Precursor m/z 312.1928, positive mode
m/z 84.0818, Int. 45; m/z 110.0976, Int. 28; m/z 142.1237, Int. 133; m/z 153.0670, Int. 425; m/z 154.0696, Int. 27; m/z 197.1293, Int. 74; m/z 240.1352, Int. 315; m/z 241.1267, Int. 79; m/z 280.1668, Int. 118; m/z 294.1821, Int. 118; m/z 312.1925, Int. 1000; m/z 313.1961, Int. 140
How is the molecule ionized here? [M+H]+. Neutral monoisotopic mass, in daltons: 311.1845. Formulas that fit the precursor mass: C12H26FN3O5 (-0.4 ppm), C15H31ClFNS (+1.8 ppm), C15H25N3O4 (+3.3 ppm), C9H26N7O3P (+6.6 ppm); 20 CHNOPSFCl formulas within 10 ppm. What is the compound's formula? C15H25N3O4. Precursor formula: C15H26N3O4+. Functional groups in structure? amide, methoxy, morpholine, pyrazole. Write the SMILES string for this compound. COCCn1ccc(C(=O)N2CC(COC)OC(C)(C)C2)n1. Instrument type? Bruker timsTOF Pro 2. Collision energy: 20 eV. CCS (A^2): 175.2.
